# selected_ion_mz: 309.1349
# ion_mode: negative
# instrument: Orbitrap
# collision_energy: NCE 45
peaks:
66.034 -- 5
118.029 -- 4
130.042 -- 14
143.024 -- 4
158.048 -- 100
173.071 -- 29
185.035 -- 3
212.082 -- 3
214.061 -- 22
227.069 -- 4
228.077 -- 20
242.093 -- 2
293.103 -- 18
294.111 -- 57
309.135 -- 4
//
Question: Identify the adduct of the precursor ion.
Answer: [M-H]-
Question: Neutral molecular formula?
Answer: C17H18N4O2
Question: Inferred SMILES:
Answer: COc1ccc(-c2[nH]ncc2C(=O)NCCn2cccc2)cc1
